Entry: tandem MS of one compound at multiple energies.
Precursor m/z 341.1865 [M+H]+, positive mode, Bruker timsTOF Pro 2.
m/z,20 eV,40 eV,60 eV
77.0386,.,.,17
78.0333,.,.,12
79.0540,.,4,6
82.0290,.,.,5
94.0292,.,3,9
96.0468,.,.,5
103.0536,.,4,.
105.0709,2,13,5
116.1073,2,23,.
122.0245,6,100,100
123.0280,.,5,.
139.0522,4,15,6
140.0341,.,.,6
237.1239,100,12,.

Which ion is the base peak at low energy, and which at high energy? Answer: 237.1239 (C12H17N2O3+) and 122.0245 (C6H4NO2+), respectively.
FRAGMENTS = 237.1239 C12H17N2O3+, 122.0245 C6H4NO2+, 116.1073 C6H14NO+, 105.0709 C8H9+, 78.0333 C5H4N+, 77.0386 C6H5+
FORMULA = C20H24N2O3
SMILES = CC(Oc1ccc(C(=O)NCCC2CCCO2)cn1)c1ccccc1
